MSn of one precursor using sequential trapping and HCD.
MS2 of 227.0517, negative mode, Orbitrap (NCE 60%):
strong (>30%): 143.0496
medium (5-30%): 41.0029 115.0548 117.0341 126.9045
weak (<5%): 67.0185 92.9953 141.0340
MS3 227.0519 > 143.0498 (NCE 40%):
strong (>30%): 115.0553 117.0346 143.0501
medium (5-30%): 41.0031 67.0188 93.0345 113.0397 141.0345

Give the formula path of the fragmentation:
C11H9F2O3- -(CH2F2O2)-> C10H7O-
{"adduct": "[M-H]-", "formula": "C11H10F2O3", "smiles": "O=C(O)C1Cc2ccccc2OC1C(F)F"}
